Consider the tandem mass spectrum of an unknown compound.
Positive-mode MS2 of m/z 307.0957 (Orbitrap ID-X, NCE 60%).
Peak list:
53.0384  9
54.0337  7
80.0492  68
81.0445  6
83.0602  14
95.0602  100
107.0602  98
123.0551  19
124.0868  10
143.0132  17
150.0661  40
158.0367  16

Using [M+H]+, the arithmetic 307.0957 - 1.0073 gives 306.0884 Da for M.
Of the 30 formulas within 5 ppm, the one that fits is C14H15ClN4O2 (+0.2 ppm, RDBE 9).
Here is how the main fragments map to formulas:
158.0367 C7H9ClNO+, loss of C7H7N3O
150.0661 C7H8N3O+, loss of C7H8ClNO
107.0602 C6H7N2+, loss of C8H9ClN2O2
95.0602 C5H7N2+, loss of C9H9ClN2O2
80.0492 C5H6N+, loss of C9H10ClN3O2
Final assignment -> N-(5-CHLORO-2-METHOXYPHENYL)-1H,4H,5H,6H,7H-IMIDAZO[4,5-C]PYRIDINE-5-CARBOXAMIDE, C14H15ClN4O2, COc1ccc(Cl)cc1NC(=O)N1CCc2nc[nH]c2C1
